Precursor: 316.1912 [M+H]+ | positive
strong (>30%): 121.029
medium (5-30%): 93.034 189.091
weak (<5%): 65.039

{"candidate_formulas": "C14H28F3NOS (-1.4 ppm), C19H25NO3 (+1.5 ppm), C14H23F2N5O (-10.0 ppm); 18 CHNOPSFCl formulas within 10 ppm", "formula": "C19H25NO3", "precursor_ion": "C19H26NO3+", "fragments": "189.091 C12H13O2+, 121.029 C7H5O2+, 93.034 C6H5O+", "smiles": "O=C(c1cccc(OC2CCCC2)c1)N1CCC(O)(C2CC2)C1", "instrument": "Bruker timsTOF Pro 2", "collision_energy": "40 eV", "ccs": "184.3"}
